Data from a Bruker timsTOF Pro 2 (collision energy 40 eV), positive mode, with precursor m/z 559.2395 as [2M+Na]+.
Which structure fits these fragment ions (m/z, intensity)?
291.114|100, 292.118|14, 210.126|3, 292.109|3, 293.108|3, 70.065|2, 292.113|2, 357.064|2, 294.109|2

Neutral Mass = 268.1245
Formula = C13H20N2O2S
Rdbe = 5
Name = 3-[4-(thiophene-2-carbonyl)-1,4-diazepan-1-yl]propan-1-ol
Smiles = O=C(c1cccs1)N1CCCN(CCCO)CC1
